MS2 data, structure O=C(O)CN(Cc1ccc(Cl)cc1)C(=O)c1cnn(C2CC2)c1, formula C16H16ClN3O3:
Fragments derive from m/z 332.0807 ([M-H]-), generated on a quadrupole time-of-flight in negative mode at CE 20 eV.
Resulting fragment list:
332.080 999
288.090 336
180.022 166
231.033 105
273.067 83
261.079 72
149.072 58
125.017 39
248.059 35
231.069 29
221.049 28
207.033 27
CCS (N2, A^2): 182.7
